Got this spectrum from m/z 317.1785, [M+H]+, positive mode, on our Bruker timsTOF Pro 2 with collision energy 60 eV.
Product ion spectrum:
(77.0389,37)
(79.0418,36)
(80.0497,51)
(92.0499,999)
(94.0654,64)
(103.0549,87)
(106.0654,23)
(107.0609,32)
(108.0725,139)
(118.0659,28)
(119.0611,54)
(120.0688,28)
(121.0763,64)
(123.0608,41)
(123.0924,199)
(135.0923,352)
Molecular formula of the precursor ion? C17H22FN4O+. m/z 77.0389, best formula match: C6H5+. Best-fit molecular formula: C17H21FN4O. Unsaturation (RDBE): 9. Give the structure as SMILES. CC(NC(=O)NCc1cccnc1N(C)C)c1ccc(F)cc1.
